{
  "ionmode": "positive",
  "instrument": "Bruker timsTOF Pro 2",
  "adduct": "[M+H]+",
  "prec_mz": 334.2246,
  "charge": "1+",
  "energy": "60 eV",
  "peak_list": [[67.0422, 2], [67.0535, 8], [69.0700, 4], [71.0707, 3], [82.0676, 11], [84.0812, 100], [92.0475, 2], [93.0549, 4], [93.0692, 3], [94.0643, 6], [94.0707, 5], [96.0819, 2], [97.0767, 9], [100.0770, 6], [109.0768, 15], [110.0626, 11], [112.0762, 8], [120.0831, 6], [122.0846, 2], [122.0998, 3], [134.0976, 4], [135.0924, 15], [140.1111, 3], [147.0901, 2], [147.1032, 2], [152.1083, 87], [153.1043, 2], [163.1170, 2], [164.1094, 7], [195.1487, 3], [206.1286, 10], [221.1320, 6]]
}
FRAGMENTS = 152.1083 C9H14NO+; 135.0924 C8H11N2+; 84.0812 C5H10N+
DIAGNOSTIC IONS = 84.0812 = tetrahydropyridinium (piperidine type)
FORMULA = C17H27N5O2
SMILES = Cc1cc(C)n(CC2CCCN2C(=O)C2CCCN(C(N)=O)C2)n1
